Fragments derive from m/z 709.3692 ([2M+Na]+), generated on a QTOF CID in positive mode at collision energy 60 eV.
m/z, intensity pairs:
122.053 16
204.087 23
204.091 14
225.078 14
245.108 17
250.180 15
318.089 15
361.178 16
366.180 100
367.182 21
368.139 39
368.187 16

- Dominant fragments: 366.180 C19H25N3NaO3+
- m/z 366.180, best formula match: C19H25N3NaO3+
- Molecular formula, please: C19H25N3O3
- From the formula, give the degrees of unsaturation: 9
- Can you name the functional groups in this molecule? amide; piperazine; furan
- Structural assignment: Cc1cc(C(=O)N2CCN(C(=O)c3cccn3C(C)C)CC2)c(C)o1
